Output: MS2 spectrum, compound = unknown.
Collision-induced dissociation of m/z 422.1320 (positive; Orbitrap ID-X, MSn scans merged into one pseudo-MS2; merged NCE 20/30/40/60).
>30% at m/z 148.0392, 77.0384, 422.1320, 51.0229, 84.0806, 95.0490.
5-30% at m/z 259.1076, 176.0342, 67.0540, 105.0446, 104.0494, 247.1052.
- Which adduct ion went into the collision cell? [M+H]+
- What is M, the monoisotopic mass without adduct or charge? 421.1249
- For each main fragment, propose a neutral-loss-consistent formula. 148.0392 C8H6NO2+; 95.0490 C6H7O+; 84.0806 C5H10N+; 77.0384 C6H5+; 51.0229 C4H3+
- The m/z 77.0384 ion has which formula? C6H5+
- Precursor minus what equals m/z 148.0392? C12H13F3N2O2
- what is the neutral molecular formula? C20H18F3N3O4
- What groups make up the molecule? amide; benzene ring; pyridine; pyrrolidine; trifluoromethyl
- Which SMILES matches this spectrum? O=C(Cn1c(=O)oc2ccccc21)N1CCC(COc2cccc(C(F)(F)F)n2)C1
